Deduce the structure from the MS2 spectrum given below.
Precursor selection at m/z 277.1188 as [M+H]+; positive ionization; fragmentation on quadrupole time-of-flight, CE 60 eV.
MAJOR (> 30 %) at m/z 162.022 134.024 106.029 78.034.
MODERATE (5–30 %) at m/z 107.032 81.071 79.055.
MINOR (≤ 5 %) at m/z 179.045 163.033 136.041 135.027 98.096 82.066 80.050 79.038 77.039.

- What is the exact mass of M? 276.1110
- Looking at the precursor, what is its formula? C14H17N2O4+
- Which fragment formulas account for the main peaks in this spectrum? 179.045 C8H7N2O3+, 134.024 C7H4NO2+, 106.029 C6H4NO+, 98.096 C6H12N+, 81.071 C6H9+, 79.055 C6H7+, 78.034 C5H4N+
- Peak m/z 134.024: C7H4NO2+
- Lost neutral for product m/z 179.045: C6H10O
- Indicative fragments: 77.039 = phenyl
- Provide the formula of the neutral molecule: C14H16N2O4
- In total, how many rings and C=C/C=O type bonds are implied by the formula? 8
- Detected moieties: amide; benzene ring
- Top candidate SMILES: CC1(C)OCCC1NC(=O)c1ccc2oc(=O)[nH]c2c1
